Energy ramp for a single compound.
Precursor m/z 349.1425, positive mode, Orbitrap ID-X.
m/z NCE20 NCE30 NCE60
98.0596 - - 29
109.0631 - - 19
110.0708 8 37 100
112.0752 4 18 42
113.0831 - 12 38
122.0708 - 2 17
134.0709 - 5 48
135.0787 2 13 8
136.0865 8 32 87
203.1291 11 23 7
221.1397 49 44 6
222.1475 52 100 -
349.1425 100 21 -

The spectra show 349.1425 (C17H22ClN4O2+) as the strongest signal at low energy, with 110.0708 (C5H8N3+) taking its place at high energy.
- Ion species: [M+H]+
- So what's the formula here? C17H21ClN4O2
- Elucidated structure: Cc1ccc(NCCNC(=O)C(C)(C)Oc2ccc(Cl)cc2)nn1
